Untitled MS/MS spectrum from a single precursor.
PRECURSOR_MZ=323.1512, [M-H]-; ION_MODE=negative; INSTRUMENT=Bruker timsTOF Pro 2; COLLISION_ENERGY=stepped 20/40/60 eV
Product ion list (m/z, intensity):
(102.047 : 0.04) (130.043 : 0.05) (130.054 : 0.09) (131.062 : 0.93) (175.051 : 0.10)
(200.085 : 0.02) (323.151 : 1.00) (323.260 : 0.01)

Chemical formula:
C18H20N4O2
Q: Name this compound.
5-methyl-3-[3-(1-methyl-1H-pyrrol-2-yl)morpholine-4-carbonyl]-1H-indazole
Candidate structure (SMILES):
Cc1ccc2[nH]nc(C(=O)N3CCOCC3c3cccn3C)c2c1
